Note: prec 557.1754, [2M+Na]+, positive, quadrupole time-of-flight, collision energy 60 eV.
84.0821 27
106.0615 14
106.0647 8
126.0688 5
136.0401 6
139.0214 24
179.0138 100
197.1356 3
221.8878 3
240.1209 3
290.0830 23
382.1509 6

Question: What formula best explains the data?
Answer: C13H17NO3S
Question: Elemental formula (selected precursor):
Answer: C26H34N2NaO6S2+
Question: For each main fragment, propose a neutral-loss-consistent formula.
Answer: 290.0830 C13H17NNaO3S+; 139.0214 C7H7OS+; 136.0401 C7H6NO2+; 106.0615 C5H9NNa+; 84.0821 C5H10N+
Question: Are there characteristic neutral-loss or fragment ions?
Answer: 84.0821 = tetrahydropyridinium (piperidine type)
Question: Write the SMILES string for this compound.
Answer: Cc1cc(C(=O)N2CCCCC2C(=O)O)sc1C
